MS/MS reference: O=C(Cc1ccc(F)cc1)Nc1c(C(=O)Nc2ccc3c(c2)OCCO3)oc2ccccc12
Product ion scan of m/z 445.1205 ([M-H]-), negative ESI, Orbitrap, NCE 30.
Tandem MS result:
132.045	6	C8H6NO-
135.025	7
309.088	100	C17H13N2O4-
